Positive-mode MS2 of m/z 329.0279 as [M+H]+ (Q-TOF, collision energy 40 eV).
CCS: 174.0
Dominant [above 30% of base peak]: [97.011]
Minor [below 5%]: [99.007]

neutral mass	328.0204
precursor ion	C14H15Cl2N2OS+
fragments	97.011 C5H5S+
formula	C14H14Cl2N2OS
rdbe	8
groups	amide; tertiary amine; benzene ring; thiophene; aryl chloride
smiles	CN(CC(=O)Nc1cc(Cl)cc(Cl)c1)Cc1cccs1
